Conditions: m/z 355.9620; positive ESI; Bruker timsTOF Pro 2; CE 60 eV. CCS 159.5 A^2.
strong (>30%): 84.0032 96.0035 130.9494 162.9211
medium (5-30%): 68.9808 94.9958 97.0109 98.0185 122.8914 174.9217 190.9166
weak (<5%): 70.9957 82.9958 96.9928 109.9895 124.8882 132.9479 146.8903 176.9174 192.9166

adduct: [M+H]+
formula: C10H14BrNO4S2
smiles: C(CC)N(CC(=O)O)S(=O)(=O)c1sc(C)cc1Br
name: 2-(N-propyl-3-bromo-5-methylthiophene-2-sulfonamido)acetic acid
